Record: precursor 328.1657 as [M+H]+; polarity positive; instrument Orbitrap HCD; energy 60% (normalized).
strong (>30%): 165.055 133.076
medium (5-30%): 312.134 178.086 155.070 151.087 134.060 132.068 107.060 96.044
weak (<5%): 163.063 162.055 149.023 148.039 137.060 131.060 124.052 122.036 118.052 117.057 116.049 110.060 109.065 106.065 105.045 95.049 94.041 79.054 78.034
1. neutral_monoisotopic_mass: 327.1583
2. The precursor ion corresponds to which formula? C18H22N3O3+
3. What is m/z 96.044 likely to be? C5H6NO+
4. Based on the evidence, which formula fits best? C18H21N3O3
5. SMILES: COc1ccc(C(=O)N(C)C2CN(c3ccccn3)C2)cc1OC
